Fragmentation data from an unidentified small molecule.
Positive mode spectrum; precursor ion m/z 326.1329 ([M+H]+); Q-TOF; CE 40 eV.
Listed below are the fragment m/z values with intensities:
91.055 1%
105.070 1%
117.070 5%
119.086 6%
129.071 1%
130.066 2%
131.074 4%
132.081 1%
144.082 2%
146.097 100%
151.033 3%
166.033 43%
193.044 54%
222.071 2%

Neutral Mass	325.1249
Precursor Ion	C18H20N3OS+
Fragments	193.044 C9H9N2OS+, 146.097 C10H12N+, 131.074 C9H9N+, 119.086 C9H11+, 117.070 C9H9+
Formula	C18H19N3OS
Rdbe	11
Groups	tertiary amine, benzene ring, thiophene, pyrimidine
Smiles	Cc1sc2nc(CN3CCc4ccccc4C3)[nH]c(=O)c2c1C
